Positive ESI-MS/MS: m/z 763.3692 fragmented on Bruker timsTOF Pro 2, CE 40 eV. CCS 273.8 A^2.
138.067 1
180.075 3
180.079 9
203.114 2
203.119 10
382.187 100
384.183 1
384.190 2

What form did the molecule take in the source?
[2M+H]+
Formula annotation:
C20H23N5O3
Looking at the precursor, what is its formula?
C40H47N10O6+
Can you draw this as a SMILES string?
COc1cccc(-n2nc(C)c(C3COCCN3C(=O)c3cc[nH]n3)c2C)c1
